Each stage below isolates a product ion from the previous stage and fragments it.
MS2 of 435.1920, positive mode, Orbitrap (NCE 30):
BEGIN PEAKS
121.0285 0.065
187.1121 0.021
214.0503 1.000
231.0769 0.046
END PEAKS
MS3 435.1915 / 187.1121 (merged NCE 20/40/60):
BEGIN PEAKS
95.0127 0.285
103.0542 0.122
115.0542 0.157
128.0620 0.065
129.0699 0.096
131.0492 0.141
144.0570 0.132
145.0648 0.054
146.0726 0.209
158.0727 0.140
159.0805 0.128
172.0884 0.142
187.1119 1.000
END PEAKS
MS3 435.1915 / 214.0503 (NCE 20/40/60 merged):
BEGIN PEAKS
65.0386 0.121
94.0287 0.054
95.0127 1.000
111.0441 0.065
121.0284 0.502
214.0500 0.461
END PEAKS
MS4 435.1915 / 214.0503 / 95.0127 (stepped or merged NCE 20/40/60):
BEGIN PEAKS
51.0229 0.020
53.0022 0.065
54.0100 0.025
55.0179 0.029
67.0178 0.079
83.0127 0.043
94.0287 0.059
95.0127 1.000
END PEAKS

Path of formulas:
C25H27N2O5+, minus C12H12N2O4 gives C13H15O+
C25H27N2O5+, minus C13H19NO2 gives C12H8NO3+, minus C7H5NO gives C5H3O2+
ADDUCT	[M+H]+
FORMULA	C25H26N2O5
CLASS	Benzene and substituted derivatives / Anilides
SMILES	COc1ccc(C2(CNC(=O)c3ccc(NC(=O)c4ccco4)cc3)CCOCC2)cc1
